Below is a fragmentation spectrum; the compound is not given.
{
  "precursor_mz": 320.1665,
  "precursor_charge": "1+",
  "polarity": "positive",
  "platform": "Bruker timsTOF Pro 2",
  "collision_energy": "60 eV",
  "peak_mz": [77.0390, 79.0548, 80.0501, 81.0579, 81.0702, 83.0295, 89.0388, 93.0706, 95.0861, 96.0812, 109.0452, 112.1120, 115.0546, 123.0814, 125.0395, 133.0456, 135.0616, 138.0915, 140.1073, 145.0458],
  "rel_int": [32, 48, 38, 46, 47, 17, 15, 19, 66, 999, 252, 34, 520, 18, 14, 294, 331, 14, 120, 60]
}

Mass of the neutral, [M+H]+ basis: 320.1665 - 1.0073 = 319.1592 Da
Formula: C18H22FNO3, +2.7 ppm, RDBE 8 (one of 26 candidates at 10 ppm).
Here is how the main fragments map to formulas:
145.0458 C10H6F+, loss of C8H17NO3
140.1073 C8H14NO+, loss of C10H9FO2
135.0616 C9H8F+, loss of C9H15NO3
133.0456 C9H6F+, loss of C9H17NO3
115.0546 C9H7+, loss of C9H16FNO3
109.0452 C7H6F+, loss of C11H17NO3; fluorobenzyl
96.0812 C6H10N+, loss of C12H13FO3
95.0861 C7H11+, loss of C11H12FNO3
81.0702 C6H9+, loss of C12H14FNO3
Assign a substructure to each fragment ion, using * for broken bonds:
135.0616 *CC=Cc1ccc(F)cc1
133.0456 *CC=Cc1ccc(F)cc1
115.0546 *CC=Cc1ccc(*)cc1
96.0812 *CC1CCCN(*)C1
ID: O=C(O)CCC1CCCN(C(=O)CC=Cc2ccc(F)cc2)C1  FORMULA: C18H22FNO3
